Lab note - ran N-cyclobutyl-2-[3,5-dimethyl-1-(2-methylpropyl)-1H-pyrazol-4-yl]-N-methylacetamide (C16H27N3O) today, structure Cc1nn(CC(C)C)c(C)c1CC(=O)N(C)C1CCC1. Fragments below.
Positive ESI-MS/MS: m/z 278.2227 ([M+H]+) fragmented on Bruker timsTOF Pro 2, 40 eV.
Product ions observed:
BIG PEAKS, 30-100%: 109.0769 [C6H9N2+]. MID-SIZE PEAKS, 5-30%: 86.0968 [C5H12N+], 137.0717 [C7H9N2O+], 165.1395 [C10H17N2+], 168.1137 [C8H14N3O+], 194.1293 [C10H16N3O+], 222.1606 [C12H20N3O+], 250.1915 [C14H24N3O+].
Ion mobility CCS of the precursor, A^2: 173.8
